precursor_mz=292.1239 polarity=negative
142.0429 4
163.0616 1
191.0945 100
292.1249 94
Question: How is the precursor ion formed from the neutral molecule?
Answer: [M-H]-
Question: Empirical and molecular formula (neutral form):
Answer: C13H19N5OS
Question: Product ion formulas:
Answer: 142.0429 C5H8N3S-
Question: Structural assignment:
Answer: n1ccn(C)c1C1OCCC1Nc1nc(C(C)C)ns1
Question: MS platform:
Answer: Bruker timsTOF Pro 2
Question: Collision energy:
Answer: 20 eV
Question: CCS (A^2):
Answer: 170.0
